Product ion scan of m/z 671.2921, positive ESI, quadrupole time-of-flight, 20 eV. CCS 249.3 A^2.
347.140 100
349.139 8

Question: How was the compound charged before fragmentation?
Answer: [2M+Na]+
Question: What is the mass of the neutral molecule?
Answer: 324.1508
Question: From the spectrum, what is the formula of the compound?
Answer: C16H24N2O3S
Question: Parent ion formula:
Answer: C32H48N4NaO6S2+
Question: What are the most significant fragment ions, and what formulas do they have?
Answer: 347.140 C16H24N2NaO3S+
